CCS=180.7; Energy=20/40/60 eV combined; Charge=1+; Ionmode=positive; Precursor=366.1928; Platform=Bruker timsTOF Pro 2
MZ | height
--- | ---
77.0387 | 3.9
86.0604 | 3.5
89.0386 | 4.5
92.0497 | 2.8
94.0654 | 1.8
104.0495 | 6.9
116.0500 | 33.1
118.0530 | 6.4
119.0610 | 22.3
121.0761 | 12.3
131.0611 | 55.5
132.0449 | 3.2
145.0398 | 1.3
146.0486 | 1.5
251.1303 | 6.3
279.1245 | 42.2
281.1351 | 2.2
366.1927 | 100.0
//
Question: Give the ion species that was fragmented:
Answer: [M+H]+
Question: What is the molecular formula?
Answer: C20H23N5O2
Question: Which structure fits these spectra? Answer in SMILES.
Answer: c1cc(CN2CCOCC2)cc(-c2noc(C3CCc4cn[nH]c4C3)n2)c1
